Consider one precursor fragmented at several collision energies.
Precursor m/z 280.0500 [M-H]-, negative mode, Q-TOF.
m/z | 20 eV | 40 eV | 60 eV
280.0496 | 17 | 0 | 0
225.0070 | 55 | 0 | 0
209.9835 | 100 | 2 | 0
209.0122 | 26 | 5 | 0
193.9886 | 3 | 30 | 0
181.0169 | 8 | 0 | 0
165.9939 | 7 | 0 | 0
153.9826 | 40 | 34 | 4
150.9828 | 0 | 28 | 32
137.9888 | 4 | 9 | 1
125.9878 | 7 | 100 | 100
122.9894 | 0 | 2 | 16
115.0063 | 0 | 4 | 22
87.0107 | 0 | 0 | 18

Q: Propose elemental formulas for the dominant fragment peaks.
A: 150.9828 C7H2ClNO-; 122.9894 C6H2ClN-
Q: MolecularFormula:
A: C12H12ClN3O3
Q: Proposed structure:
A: CCc1nonc1NC(=O)c1ccc(OC)c(Cl)c1
